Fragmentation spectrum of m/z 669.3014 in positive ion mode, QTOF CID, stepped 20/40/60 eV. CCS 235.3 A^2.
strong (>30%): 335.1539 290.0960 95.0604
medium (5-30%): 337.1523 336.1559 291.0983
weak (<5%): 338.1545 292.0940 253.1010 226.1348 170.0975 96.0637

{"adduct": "[2M+H]+", "formula": "C16H22N4O2S", "precursor_ion": "C32H45N8O4S2+", "fragments": "335.1539 C16H23N4O2S+, 290.0960 C14H16N3O2S+, 226.1348 C14H16N3+, 95.0604 C5H7N2+", "smiles": "c1cnc(CN2CCCc3ccc(S(=O)(=O)N(C)C)cc32)n1C"}
